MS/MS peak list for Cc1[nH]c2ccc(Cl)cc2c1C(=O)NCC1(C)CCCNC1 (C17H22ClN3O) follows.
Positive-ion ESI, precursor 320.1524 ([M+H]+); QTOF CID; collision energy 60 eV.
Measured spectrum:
"mz","Int."
"101.039","97"
"102.047","71"
"112.112","72"
"128.050","309"
"129.057","179"
"137.016","74"
"157.053","27"
"162.011","23"
"164.027","761"
"192.021","1000"
